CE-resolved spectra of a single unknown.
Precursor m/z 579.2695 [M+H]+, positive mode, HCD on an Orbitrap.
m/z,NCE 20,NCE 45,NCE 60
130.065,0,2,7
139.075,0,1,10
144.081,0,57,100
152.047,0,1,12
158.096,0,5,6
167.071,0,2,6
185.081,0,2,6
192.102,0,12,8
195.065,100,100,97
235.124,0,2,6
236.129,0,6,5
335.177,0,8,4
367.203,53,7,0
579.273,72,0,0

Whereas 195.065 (C10H11O4+) is the most intense fragment under gentle conditions, 144.081 (C10H10N+) prevails under harsh ones.
formula	C32H38N2O8
name	Deserpidine
smiles	COC(=O)C1C2CC3c4[nH]c5ccccc5c4CCN3CC2CC(OC(=O)c2cc(OC)c(OC)c(OC)c2)C1OC
main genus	Rauvolfia
